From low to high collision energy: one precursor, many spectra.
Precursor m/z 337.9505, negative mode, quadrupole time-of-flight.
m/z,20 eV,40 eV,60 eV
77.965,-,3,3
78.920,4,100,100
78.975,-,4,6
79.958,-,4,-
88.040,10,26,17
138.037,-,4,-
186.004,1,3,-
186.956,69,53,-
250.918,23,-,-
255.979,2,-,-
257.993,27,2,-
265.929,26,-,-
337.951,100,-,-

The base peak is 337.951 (C10H10BrFNO4S-) when the collision energy is low and 78.920 (Br-) when it is high.
1. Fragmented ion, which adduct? [M-H]-
2. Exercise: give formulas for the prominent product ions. 265.929 C7H6BrFNO2S-, 250.918 C7H5BrFO2S-, 186.956 C7H5BrF-, 88.040 C3H6NO2-, 78.920 Br-
3. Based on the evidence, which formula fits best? C10H11BrFNO4S
4. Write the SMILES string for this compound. N(C(C)C(=O)O)S(=O)(=O)Cc1cc(F)ccc1Br
